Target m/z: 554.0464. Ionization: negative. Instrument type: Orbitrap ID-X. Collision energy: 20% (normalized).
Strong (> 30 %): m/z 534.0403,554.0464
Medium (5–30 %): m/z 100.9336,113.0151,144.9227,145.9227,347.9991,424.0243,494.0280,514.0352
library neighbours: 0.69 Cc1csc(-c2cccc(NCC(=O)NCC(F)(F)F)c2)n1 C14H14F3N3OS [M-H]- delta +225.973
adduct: [M-H]-
formula: C22H17Cl2F6N3O3
smiles: C(=O)(CNC(=O)c1ccc(C2=NOC(c3cc(Cl)cc(Cl)c3)(C(F)(F)F)C2)cc1C)NCC(F)(F)F
name: Fluralaner
